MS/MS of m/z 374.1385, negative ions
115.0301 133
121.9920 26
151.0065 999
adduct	[M-H]-
candidate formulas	C16H18FN7O3 (+0.7 ppm), C18H22ClN5O2 (-1.1 ppm), C10H23ClFN7O5 (+6.5 ppm); 90 CHNOPSFCl formulas within 10 ppm
formula	C18H22ClN5O2
smiles	CN1CCC(N2CCC(NC(=O)c3n[nH]c4ccc(Cl)cc34)CC2)C1=O
name	5-chloro-N-[1-(1-methyl-2-oxopyrrolidin-3-yl)piperidin-4-yl]-1H-indazole-3-carboxamide
instrument	Bruker timsTOF Pro 2
collision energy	60 eV
ccs	203.3
